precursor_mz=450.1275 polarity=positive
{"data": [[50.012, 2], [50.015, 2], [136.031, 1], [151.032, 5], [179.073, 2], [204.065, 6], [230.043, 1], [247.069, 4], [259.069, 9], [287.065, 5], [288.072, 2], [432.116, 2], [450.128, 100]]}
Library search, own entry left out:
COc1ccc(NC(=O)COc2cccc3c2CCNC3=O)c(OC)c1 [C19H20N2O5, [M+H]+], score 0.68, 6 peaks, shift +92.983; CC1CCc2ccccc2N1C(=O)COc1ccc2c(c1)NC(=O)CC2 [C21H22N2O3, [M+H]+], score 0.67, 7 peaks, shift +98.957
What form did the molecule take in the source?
[M+H]+
Possible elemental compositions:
C23H22ClF2NO4 (-0.7 ppm), C24H20FN3O3S (-1.6 ppm), C15H19F3N7O4P (+3.1 ppm), C14H21FN7O7P (-4.9 ppm); 141 CHNOPSFCl formulas within 5 ppm
Best-fit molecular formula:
C24H20FN3O3S
Write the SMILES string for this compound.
O=C1NCCc2c(OCC(=O)N3N=C(c4cccs4)CC3c3ccc(F)cc3)cccc21
Which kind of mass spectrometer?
Orbitrap ID-X
Which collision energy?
NCE 20%
